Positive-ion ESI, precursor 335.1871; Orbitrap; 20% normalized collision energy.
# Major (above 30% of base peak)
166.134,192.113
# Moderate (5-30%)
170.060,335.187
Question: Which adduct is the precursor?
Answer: [M+H]+
Question: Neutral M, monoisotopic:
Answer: 334.1794
Question: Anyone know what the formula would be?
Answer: C20H22N4O
Question: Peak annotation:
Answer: 192.113 C10H14N3O+, 170.060 C11H8NO+, 166.134 C9H16N3+
Question: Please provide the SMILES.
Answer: O=C(c1ccc(-c2ccccc2)[nH]1)N1CCC(Cc2ncc[nH]2)CC1
